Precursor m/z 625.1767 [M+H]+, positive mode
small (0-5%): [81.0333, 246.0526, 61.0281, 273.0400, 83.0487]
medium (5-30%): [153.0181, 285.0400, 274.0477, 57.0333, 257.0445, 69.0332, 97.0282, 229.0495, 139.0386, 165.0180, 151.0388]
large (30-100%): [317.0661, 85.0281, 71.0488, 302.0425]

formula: C28H32O16
fragments: 317.0661 C16H13O7+, 85.0281 C4H5O2+, 71.0488 C4H7O+
np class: Shikimates and Phenylpropanoids / Flavonoids
smiles: COc1cc(-c2oc3cc(O)cc(O)c3c(=O)c2OC2OC(COC3OC(C)C(O)C(O)C3O)C(O)C(O)C2O)ccc1O
name: Narcissoside
reported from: Calendula officinalis, Ginkgo biloba, among others
instrument: Orbitrap ID-X
collision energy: NCE 60
